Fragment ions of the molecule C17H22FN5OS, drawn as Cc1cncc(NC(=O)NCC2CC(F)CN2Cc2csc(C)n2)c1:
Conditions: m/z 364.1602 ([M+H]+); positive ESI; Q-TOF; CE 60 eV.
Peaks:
BIG PEAKS, > 30 % at m/z 112.0221 [C5H6NS+]; 135.0558 [C7H7N2O+].
MID-SIZE PEAKS, 5–30 % at m/z 70.9959; 80.0506; 119.0246 [C6H3N2O+].
SMALL PEAKS, ≤ 5 % at m/z 92.0498 [C6H6N+]; 107.0609 [C6H7N2+].
